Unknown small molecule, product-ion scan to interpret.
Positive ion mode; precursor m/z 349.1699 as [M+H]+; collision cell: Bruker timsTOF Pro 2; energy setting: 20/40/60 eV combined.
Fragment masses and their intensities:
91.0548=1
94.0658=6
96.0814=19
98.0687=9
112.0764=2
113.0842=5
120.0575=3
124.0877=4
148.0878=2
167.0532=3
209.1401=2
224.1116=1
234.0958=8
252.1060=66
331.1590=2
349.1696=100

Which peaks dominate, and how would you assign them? 252.1060 C13H18NO2S+; 234.0958 C13H16NOS+; 96.0814 C6H10N+. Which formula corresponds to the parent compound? C17H24N4O2S. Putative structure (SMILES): CCc1nc(C2CC(O)CN2CCOc2ccc(SC)cc2)n[nH]1.
